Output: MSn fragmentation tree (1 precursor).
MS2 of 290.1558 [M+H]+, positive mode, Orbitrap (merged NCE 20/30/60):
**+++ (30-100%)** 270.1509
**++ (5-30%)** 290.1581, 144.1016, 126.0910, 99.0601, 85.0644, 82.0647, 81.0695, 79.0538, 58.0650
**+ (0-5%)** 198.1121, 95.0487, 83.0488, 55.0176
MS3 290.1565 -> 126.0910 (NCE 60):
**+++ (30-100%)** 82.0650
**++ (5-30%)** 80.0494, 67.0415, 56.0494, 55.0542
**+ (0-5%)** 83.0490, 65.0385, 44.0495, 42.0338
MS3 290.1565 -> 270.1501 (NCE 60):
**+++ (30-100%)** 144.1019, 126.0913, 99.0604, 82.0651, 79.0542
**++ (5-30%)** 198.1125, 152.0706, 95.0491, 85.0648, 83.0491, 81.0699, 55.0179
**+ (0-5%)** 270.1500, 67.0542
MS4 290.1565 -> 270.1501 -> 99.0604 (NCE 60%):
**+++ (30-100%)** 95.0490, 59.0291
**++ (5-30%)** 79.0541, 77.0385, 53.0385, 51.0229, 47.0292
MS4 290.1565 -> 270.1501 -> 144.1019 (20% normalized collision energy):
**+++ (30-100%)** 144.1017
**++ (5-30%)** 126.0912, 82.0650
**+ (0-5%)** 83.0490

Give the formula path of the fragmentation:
C14H22F2NO3+ -(C7H10F2O2)-> C7H12NO+
C14H22F2NO3+ -(FH)-> C14H21FNO3+ -(C8H13NO3)-> C6H8F+
C14H22F2NO3+ -(FH)-> C14H21FNO3+ -(C7H7FO)-> C7H14NO2+
Q: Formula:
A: C14H21F2NO3
Q: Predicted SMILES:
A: O=C(O)CC1CCN(C(=O)C2CCC(F)(F)CC2)CC1
